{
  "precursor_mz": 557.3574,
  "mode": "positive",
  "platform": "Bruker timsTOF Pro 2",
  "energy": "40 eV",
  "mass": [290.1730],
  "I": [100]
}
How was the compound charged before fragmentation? [2M+Na]+. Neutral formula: C15H25NO3. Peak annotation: 290.1730 C15H25NNaO3+.
